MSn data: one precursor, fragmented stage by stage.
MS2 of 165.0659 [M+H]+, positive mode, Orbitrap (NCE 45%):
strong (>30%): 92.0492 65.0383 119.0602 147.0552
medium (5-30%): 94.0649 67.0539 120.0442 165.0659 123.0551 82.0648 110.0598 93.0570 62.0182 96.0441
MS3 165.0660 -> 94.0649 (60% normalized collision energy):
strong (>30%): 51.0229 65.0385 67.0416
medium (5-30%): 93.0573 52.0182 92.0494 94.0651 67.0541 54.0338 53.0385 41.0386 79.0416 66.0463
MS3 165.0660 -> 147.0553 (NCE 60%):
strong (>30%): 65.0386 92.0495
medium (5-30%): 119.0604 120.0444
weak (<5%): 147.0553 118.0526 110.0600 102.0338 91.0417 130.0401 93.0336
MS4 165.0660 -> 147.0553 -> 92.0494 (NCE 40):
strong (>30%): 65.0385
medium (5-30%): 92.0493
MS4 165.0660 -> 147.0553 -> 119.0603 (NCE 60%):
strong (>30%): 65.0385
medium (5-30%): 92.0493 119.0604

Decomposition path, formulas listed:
C8H9N2O2+ -(H2O)-> C8H7N2O+ -(C2HNO)-> C6H6N+
C8H9N2O2+ -(H2O)-> C8H7N2O+ -(CO)-> C7H7N2+
1. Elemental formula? C8H8N2O2
2. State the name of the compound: 4-cyclopropylpyrimidine-5-carboxylic acid
3. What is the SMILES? O=C(O)c1cncnc1C1CC1
